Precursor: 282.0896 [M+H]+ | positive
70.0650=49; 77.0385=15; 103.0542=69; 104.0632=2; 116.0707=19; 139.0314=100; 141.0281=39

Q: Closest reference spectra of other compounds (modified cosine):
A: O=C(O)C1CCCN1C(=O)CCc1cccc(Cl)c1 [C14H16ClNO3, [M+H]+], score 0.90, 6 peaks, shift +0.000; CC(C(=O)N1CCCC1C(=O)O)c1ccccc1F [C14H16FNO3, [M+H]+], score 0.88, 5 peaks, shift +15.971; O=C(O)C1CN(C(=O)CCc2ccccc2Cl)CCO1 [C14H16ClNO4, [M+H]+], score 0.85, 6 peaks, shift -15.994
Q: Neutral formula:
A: C14H16ClNO3
Q: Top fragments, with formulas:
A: 139.0314 C8H8Cl+; 116.0707 C5H10NO2+; 103.0542 C8H7+; 77.0385 C6H5+; 70.0650 C4H8N+
Q: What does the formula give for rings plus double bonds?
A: 7
Q: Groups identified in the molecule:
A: carboxylic acid; amide; benzene ring; pyrrolidine; aryl chloride
Q: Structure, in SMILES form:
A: CC(C(=O)N1CCCC1C(=O)O)c1cccc(Cl)c1
Q: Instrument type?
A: Bruker timsTOF Pro 2
Q: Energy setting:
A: 40 eV
Q: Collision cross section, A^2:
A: 160.6
